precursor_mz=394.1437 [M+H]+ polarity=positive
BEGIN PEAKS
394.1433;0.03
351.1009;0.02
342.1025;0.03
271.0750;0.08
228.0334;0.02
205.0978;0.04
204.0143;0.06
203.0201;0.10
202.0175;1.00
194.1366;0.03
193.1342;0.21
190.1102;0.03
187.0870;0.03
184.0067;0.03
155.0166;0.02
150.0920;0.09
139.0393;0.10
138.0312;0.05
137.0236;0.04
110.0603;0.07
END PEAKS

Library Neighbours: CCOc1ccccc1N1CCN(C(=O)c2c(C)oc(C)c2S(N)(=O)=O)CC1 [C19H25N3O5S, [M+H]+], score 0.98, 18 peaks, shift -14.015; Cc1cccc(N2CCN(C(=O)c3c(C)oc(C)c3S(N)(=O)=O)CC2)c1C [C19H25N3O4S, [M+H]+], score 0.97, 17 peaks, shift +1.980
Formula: C18H23N3O5S
Groups: amide; methoxy; aniline nitrogen; sulfonamide; benzene ring; piperazine; furan
Smiles: COc1ccccc1N1CCN(C(=O)c2c(C)oc(C)c2S(N)(=O)=O)CC1
Name: 4-[4-(2-methoxyphenyl)piperazine-1-carbonyl]-2,5-dimethylfuran-3-sulfonamide
Instrument: Bruker timsTOF Pro 2
Collision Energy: 40 eV
Ccs: 191.3
